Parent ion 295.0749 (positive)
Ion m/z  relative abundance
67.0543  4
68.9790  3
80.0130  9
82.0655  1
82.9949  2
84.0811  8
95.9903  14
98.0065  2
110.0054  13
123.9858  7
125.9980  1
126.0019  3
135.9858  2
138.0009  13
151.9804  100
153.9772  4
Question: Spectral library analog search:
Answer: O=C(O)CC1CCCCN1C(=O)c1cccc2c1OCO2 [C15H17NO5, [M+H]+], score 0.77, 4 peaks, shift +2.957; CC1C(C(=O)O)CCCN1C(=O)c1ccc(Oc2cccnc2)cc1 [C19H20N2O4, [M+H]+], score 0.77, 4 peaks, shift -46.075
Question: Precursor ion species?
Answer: [M+H-CH3OH]+
Question: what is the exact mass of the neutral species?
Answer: 326.0936
Question: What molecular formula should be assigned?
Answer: C14H18N2O5S
Question: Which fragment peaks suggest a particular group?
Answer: 84.0811 = tetrahydropyridinium (piperidine type)
Question: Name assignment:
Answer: methyl 3-{[2-(methoxycarbonyl)thiophen-3-yl]carbamoyl}piperidine-1-carboxylate
Question: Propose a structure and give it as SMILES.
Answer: COC(=O)c1sccc1NC(=O)C1CCCN(C(=O)OC)C1
Question: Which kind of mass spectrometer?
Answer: Bruker timsTOF Pro 2
Question: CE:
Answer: 60 eV
Question: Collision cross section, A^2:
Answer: 157.6
